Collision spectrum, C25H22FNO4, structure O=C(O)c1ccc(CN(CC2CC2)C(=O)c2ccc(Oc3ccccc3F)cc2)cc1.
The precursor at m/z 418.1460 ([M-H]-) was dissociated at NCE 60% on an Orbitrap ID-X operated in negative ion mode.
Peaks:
186.048 999
280.134 597 C18H18NO2-
111.025 525 C6H4FO-
242.061 338
120.021 302 C7H4O2-
187.056 256 C12H8FO-
282.093 229 C17H13FNO2-
106.042 220 C7H6O-
160.040 213 C9H6NO2-
108.021 205
189.035 183
200.063 155
